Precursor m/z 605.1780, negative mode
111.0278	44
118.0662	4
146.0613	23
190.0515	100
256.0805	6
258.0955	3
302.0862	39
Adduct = [2M-H]-
Formula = C16H17NO3S
Fragments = 302.0862 C16H16NO3S-; 256.0805 C15H14NOS-; 190.0515 C10H8NO3-; 146.0613 C9H8NO-; 111.0278 C6H7S-
Smiles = Cc1cc(C)c(C(=O)Nc2cccc(CCC(=O)O)c2)s1
Name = 3-[3-(3,5-dimethylthiophene-2-amido)phenyl]propanoic acid
Instrument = Bruker timsTOF Pro 2
Collision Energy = 60 eV
Ccs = 232.6
